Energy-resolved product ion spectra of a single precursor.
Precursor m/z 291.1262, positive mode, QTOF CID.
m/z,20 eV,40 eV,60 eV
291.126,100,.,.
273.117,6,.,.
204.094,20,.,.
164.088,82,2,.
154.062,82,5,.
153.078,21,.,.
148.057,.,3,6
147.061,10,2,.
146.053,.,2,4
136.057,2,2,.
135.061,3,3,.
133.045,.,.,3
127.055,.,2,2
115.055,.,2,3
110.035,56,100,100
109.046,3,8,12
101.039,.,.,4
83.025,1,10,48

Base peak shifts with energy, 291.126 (C14H16FN4O2+) first, then 110.035 (C4H4N3O+) at the top of the ramp.
{"adduct": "[M+H]+", "fragments": "164.088 C10H11FN+, 154.062 C6H8N3O2+, 110.035 C4H4N3O+, 109.046 C7H6F+", "formula": "C14H15FN4O2", "smiles": "Cn1ncc(C(=O)N2CCOC(c3ccccc3F)C2)n1"}
